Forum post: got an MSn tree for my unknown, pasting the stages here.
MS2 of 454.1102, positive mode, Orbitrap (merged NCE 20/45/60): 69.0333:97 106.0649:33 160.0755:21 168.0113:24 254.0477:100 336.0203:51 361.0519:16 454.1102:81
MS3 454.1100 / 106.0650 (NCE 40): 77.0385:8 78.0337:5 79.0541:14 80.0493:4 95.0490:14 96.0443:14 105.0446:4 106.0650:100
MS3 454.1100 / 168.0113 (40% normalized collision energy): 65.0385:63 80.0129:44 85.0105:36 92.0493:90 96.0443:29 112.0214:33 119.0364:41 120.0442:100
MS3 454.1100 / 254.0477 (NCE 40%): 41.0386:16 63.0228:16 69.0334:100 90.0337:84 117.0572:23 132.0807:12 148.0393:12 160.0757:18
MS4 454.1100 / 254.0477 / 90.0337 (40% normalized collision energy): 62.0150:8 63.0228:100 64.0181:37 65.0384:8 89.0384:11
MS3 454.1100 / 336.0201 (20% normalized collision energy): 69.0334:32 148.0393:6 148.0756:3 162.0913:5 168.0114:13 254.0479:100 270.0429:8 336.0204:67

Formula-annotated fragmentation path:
C19H24N3O6S2+, minus C12H16N2O6S2 gives C7H8N+
C19H24N3O6S2+, minus C12H18N2O4S gives C7H6NO2S+
C19H24N3O6S2+, minus C8H12N2O2S gives C11H12NO4S+, minus C5H8O4S gives C6H4N+
- What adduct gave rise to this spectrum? [M+H]+
- Proposed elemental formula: C19H23N3O6S2
- Structure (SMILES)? COc1ccc(N2C(=O)C(C)CS2(=O)=O)cc1S(=O)(=O)N(C)CCc1ccncc1
